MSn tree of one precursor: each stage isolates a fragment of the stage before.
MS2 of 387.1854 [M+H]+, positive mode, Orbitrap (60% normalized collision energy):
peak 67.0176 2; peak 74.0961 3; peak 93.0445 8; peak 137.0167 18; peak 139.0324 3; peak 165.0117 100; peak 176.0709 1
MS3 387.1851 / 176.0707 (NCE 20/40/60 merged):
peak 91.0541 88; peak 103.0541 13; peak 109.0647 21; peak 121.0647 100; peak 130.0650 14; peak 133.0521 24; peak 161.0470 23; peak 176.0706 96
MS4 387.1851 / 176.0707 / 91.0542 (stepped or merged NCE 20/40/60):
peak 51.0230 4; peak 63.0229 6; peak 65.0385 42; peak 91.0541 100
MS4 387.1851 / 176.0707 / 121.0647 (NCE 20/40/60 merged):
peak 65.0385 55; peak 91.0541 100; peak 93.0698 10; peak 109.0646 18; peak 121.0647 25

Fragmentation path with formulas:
C20H27N4O2S+, minus C10H17N3S gives C10H10NO2+, minus C3H3NO2 gives C7H7+
C20H27N4O2S+, minus C10H17N3S gives C10H10NO2+, minus C2HNO gives C8H9O+
Question: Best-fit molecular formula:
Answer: C20H26N4O2S
Question: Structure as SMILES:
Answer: CCN(CC)C(CNC(=O)c1sc2nccn2c1C)c1cccc(OC)c1
